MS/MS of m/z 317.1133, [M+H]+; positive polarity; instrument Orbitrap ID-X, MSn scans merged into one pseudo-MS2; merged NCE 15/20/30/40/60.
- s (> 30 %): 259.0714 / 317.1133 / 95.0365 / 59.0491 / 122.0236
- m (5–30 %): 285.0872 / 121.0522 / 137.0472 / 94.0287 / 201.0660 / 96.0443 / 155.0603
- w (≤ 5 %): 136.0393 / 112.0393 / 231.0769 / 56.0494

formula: C16H16N2O5
fragments: 259.0714 C13H11N2O4+; 95.0365 C5H5NO+; 59.0491 C3H7O+
smiles: COCCOc1cc(C(=O)Nc2ccc3c(c2)OCO3)ccn1
